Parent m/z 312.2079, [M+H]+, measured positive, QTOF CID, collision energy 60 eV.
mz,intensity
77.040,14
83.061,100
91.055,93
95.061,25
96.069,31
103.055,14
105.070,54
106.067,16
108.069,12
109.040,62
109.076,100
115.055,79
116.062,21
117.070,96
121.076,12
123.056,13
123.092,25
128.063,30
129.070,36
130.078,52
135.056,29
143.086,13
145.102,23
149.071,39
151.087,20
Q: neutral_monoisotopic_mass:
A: 311.1998
Q: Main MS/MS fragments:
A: 117.070 C9H9+; 115.055 C9H7+; 109.076 C6H9N2+; 91.055 C7H7+; 83.061 C4H7N2+
Q: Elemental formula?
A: C19H25N3O
Q: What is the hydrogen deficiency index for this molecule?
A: 9
Q: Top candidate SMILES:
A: Cc1n[nH]c(C(C)C)c1C(=O)NCC1CCCc2ccccc21
